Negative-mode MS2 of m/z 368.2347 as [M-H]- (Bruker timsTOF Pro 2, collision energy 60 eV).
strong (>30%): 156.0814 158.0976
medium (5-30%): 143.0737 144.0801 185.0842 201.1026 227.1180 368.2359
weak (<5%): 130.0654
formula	C22H31N3O2
groups	amide; tertiary amine; benzene ring; indole; piperidine
smiles	CCc1cccc2c(CC(=O)NC3CCN(CC4CCOC4)CC3)c[nH]c12
